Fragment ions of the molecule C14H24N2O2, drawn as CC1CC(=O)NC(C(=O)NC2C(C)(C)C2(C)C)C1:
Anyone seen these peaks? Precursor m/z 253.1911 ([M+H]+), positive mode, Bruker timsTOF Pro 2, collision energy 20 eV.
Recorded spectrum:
# Abundant (above 30% of base peak)
112.0759; 169.0976
# Less abundant (5-30%)
114.1280; 124.0760; 253.1921
# Low abundance (below 5%)
97.1013; 141.1027; 157.0980
